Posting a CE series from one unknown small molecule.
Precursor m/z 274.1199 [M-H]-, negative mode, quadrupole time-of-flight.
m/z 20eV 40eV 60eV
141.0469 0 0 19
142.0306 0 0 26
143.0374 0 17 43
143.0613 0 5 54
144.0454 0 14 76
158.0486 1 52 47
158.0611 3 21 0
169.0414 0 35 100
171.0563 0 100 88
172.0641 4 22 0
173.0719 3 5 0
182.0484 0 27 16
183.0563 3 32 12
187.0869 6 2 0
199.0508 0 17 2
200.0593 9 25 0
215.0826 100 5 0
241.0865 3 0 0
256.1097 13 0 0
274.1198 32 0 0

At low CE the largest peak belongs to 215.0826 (C12H11N2O2-); by high CE, 169.0414 (C10H5N2O-) is largest.
Give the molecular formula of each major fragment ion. 256.1097 C14H14N3O2-, 215.0826 C12H11N2O2-, 200.0593 C11H8N2O2-, 199.0508 C11H7N2O2-, 183.0563 C11H7N2O-, 182.0484 C11H6N2O-, 172.0641 C10H8N2O-, 171.0563 C10H7N2O-
Which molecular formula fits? C14H17N3O3
Please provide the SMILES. n1ccc(NCC(O)C(=O)NC)c2cc(OC)ccc12
Title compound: 2-hydroxy-3-[(6-methoxyquinolin-4-yl)amino]-N-methylpropanamide
